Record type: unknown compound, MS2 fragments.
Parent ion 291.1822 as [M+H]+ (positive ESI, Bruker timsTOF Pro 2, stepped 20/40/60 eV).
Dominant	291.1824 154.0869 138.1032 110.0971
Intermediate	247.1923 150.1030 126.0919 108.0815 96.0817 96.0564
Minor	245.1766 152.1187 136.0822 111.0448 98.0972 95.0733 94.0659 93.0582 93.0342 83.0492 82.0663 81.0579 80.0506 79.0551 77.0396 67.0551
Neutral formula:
C15H22N4O2
Does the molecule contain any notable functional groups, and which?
carboxylic acid, tertiary amine, piperidine
Elucidated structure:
O=C(O)C12CC1CCCN2Cc1nnc2n1CCCCC2
